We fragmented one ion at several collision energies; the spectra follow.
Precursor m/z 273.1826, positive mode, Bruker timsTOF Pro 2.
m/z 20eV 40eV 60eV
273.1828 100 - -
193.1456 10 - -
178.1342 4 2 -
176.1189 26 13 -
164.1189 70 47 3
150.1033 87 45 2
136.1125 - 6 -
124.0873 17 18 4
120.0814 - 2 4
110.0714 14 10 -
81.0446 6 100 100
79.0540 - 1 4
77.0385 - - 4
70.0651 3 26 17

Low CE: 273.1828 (C14H21N6+) most intense. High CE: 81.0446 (C4H5N2+) most intense.
Give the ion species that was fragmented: [M+H]+. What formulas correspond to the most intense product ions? 176.1189 C10H14N3+, 164.1189 C9H14N3+, 150.1033 C8H12N3+, 124.0873 C6H10N3+, 110.0714 C5H8N3+, 81.0446 C4H5N2+, 70.0651 C4H8N+. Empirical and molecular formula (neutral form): C14H20N6. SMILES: CN(C)c1ccc(C2CCCN2Cc2cc[nH]n2)nn1.
